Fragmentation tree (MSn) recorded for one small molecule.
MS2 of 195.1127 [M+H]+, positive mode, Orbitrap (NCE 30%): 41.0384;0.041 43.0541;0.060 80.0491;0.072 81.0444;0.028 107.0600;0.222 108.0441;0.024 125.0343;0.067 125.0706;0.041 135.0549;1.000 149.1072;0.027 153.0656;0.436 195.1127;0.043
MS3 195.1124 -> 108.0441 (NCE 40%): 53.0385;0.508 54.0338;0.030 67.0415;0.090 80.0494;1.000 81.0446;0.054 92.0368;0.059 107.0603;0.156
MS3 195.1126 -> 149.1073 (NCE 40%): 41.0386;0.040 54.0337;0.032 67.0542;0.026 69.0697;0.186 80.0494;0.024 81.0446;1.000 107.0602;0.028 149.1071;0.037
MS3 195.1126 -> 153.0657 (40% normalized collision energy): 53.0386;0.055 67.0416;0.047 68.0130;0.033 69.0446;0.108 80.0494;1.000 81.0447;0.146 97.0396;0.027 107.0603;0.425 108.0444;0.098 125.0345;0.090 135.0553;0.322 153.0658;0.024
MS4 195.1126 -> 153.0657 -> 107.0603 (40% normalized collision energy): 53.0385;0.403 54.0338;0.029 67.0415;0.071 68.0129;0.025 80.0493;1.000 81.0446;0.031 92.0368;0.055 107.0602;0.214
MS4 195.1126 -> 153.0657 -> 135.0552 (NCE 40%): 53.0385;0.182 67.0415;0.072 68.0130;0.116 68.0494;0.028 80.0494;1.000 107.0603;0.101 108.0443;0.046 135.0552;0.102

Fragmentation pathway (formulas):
C10H15N2O2+ -(CH2O2)-> C9H13N2+
C10H15N2O2+ -(C3H6)-> C7H9N2O2+ -(CH2O2)-> C6H7N2+
C10H15N2O2+ -(C3H6)-> C7H9N2O2+ -(H2O)-> C7H7N2O+
formula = C10H14N2O2
smiles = CC(C)n1ncc(C(=O)O)c1C1CC1
